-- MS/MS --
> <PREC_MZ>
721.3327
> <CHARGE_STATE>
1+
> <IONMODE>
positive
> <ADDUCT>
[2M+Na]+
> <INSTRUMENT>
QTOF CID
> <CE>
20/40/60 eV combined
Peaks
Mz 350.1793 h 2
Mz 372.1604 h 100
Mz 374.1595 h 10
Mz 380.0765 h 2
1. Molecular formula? C19H27NO3S
2. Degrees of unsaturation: 7
